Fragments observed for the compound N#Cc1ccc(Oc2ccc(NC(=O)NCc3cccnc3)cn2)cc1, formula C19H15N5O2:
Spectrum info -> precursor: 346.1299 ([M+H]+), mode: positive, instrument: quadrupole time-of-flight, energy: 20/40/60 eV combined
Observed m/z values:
346.131 (100), 238.062 (74), 135.056 (41), 119.025 (18), 93.056 (17), 109.077 (7), 212.083 (6), 91.030 (4), 92.050 (4), 80.050 (3)
CCS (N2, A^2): 200.4
